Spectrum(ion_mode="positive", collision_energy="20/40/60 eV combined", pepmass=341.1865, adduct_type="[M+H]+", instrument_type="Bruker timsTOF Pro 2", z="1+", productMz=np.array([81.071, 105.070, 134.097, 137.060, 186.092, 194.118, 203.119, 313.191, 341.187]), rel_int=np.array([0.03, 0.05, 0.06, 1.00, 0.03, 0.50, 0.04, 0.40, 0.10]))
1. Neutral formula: C20H24N2O3
2. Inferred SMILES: CCc1oc(C(=O)N2CCCNC(=O)C2Cc2ccccc2)cc1C
